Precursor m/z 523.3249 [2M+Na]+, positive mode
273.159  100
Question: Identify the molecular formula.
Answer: C14H22N2O2
Question: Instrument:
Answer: Bruker timsTOF Pro 2
Question: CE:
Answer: stepped 20/40/60 eV
Question: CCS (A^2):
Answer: 226.1
